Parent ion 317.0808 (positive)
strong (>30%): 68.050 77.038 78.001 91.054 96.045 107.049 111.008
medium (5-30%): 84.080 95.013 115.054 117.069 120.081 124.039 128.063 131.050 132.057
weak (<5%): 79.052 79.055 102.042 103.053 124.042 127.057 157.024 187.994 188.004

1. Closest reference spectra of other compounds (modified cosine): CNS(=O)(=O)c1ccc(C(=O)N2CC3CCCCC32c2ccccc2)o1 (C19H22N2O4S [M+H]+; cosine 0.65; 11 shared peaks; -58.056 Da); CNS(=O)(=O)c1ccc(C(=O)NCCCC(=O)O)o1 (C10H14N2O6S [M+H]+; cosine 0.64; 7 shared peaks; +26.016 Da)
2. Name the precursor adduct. [M+H]+
3. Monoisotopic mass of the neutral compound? 316.0729
4. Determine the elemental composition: C12H16N2O6S
5. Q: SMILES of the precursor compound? CNS(=O)(=O)c1ccc(C(=O)N2CCC(C)(C(=O)O)C2)o1
6. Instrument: Bruker timsTOF Pro 2
7. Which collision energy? 60 eV
8. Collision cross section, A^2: 172.4
